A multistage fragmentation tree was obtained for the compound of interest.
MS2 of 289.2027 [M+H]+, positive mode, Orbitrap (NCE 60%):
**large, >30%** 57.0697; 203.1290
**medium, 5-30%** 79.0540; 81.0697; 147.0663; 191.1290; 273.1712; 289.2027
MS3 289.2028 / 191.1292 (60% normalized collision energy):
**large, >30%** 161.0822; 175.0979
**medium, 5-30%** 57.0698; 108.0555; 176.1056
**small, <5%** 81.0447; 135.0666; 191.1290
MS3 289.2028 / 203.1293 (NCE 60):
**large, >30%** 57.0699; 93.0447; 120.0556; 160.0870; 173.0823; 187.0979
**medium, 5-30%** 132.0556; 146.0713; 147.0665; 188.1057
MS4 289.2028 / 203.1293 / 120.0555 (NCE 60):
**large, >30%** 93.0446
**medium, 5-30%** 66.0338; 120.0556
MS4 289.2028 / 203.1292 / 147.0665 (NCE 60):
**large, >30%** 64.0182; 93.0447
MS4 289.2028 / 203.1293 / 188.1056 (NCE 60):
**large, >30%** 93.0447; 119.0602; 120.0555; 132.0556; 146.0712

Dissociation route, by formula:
C16H25N4O+, minus C6H10O gives C10H15N4+
C16H25N4O+, minus C5H10O gives C11H15N4+, minus C5H9N gives C6H6N3+
C16H25N4O+, minus C5H10O gives C11H15N4+, minus C4H8 gives C7H7N4+
C16H25N4O+, minus C5H10O gives C11H15N4+, minus CH3 gives C10H12N4+
1. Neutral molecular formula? C16H24N4O
2. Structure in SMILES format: CC(C)(C)c1cc2c(N3CCC(CO)CC3)nccn2n1
3. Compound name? (1-{2-tert-butylpyrazolo[1,5-a]pyrazin-4-yl}piperidin-4-yl)methanol
